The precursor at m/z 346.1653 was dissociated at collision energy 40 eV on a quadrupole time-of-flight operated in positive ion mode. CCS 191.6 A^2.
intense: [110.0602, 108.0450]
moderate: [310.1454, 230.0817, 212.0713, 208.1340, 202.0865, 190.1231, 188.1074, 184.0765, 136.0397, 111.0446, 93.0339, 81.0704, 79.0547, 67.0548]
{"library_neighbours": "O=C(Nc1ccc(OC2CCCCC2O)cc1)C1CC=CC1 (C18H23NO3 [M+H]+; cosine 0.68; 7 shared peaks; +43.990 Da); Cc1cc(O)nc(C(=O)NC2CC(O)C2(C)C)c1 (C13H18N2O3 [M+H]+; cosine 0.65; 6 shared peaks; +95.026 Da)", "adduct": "[M+H]+", "candidate_formulas": "C19H23NO5 (+1.2 ppm), C13H25F2NO7 (-5.5 ppm), C17H22F3NO3 (+8.2 ppm); 50 CHNOPSFCl formulas within 10 ppm", "formula": "C19H23NO5", "smiles": "C1C=CCC1(C(=O)O)C(=O)Nc1ccc(OC2CCCCC2O)cc1"}
